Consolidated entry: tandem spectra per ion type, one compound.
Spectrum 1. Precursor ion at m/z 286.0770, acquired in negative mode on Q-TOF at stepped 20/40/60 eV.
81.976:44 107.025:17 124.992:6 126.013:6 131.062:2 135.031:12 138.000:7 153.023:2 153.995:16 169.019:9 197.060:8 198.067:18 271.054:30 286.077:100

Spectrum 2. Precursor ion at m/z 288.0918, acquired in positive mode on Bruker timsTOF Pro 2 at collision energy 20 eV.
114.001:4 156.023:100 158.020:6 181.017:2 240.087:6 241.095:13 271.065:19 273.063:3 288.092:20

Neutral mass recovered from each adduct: 287.0843 from 286.0770 as [M-H]-; 287.0845 from 288.0918 as [M+H]+.
Formula	C13H13N5OS
Fragments	from the [M+H]+ precursor, 271.065 C13H11N4OS+; 241.095 C12H11N5O+; 240.087 C12H10N5O+
Smiles	CSc1n[nH]c(N)c1-c1nc(-c2ccc(C)cc2)no1
